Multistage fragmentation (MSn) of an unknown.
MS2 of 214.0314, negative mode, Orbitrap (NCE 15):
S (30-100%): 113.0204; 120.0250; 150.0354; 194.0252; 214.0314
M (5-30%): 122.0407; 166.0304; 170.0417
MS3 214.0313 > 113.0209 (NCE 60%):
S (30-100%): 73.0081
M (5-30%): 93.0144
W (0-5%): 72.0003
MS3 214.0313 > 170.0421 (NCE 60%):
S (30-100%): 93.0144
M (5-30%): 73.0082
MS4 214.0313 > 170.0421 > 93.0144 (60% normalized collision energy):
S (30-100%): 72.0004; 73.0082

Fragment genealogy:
C9H6F2NO3- -(C3H3NO3)-> C6H3F2-
C9H6F2NO3- -(CO2)-> C8H6F2NO- -(C2H4FNO)-> C6H2F-
adduct	[M-H]-
formula	C9H7F2NO3
smiles	O=C(O)CNC(=O)c1ccc(F)cc1F
name	2-[(2,4-difluorophenyl)formamido]acetic acid
